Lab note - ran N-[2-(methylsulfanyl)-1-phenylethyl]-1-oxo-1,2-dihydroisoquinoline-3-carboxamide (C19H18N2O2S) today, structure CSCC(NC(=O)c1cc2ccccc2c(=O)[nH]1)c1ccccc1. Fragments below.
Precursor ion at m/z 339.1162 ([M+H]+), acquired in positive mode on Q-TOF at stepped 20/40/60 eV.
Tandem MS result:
short, <5%: m/z 91.053
medium, 5-30%: m/z 77.039, 103.054, 104.062, 105.070, 135.026
tall, >30%: m/z 136.034, 151.058
CCS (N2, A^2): 181.1
